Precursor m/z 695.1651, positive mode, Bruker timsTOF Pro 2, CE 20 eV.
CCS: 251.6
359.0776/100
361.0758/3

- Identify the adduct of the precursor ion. [2M+Na]+
- Computed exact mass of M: 336.0877
- MolecularFormula: C16H17ClN2O4
